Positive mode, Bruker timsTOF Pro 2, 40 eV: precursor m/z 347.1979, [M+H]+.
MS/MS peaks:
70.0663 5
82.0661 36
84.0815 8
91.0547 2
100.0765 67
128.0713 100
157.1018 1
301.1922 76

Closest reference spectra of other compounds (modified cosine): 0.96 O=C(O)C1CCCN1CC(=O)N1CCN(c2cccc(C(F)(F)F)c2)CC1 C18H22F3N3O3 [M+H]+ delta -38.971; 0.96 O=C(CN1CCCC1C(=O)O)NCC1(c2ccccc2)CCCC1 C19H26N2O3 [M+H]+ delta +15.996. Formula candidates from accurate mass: C19H26N2O4 (+3.9 ppm), C9H25ClF2N10 (-4.0 ppm), C14H24F2N6O2 (-6.5 ppm), C16H28ClFN4O (-8.5 ppm); 40 CHNOPSFCl formulas within 10 ppm. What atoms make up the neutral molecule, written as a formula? C19H26N2O4. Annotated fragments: 301.1922 C18H25N2O2+; 128.0713 C6H10NO2+; 100.0765 C5H10NO+. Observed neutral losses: CH2O2 (formic acid (or H2O + CO)) to 301.1922. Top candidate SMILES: O=C(CN1CCCC1C(=O)O)NCC1(c2ccccc2)CCOCC1.
